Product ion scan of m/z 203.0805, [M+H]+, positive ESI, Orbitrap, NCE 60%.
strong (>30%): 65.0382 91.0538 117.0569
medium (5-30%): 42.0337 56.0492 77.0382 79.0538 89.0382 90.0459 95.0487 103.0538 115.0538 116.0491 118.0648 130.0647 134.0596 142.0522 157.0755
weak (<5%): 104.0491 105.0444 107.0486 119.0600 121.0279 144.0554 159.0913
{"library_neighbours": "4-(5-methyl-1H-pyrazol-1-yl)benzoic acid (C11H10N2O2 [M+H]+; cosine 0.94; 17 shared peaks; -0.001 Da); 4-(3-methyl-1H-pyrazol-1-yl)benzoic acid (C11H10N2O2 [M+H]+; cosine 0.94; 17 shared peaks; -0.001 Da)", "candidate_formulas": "C6H10F4N2O (+1.5 ppm), C8H14ClF3 (-1.9 ppm), C11H10N2O2 (-5.0 ppm); 4 CHNOPSFCl formulas within 5 ppm", "formula": "C11H10N2O2", "fragments": "142.0522 C9H6N2+; 95.0487 C6H7O+; 89.0382 C7H5+", "diagnostic_ions": "77.0382 = phenyl", "smiles": "OC(=O)c1cccc(-n2ccc(C)n2)c1"}
